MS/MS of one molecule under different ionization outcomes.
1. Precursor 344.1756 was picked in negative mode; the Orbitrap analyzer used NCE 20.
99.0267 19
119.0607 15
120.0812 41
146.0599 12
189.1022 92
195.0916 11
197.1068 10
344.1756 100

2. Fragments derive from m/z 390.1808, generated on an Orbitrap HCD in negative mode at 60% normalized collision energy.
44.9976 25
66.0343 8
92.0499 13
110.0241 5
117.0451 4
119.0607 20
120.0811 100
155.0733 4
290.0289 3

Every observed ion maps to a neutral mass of 345.1829 from 344.1756 as [M-H]-, 345.1826 from 390.1808 as [M+HCOO]-.
Provide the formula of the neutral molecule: C22H23N3O. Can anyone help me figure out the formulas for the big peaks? from the [M+HCOO]- precursor, 120.0811 C8H10N-; 119.0607 C7H7N2-; 117.0451 C7H5N2-; 92.0499 C6H6N-; 66.0343 C4H4N-. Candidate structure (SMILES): Cc1ccc(NC(=O)N2CCn3cccc3C2c2ccccc2)cc1C.
